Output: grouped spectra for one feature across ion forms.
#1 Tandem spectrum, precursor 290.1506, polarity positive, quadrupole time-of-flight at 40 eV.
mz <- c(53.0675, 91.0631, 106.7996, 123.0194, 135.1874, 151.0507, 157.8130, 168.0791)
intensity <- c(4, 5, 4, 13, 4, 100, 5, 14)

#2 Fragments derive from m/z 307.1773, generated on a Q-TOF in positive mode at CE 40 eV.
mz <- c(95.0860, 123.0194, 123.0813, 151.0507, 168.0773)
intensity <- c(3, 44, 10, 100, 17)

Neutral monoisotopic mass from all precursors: 306.1699 from 290.1506 as [M+H-NH3]+; 306.1700 from 307.1773 as [M+H]+.
Determine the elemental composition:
C15H22N4O3
Assign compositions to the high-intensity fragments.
from the [M+H-NH3]+ precursor, 151.0507 C7H7N2O2+, 123.0194 C5H3N2O2+
In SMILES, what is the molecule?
NC(=O)CC1(NC(=O)c2cnn3c2OCCC3)CCCCC1
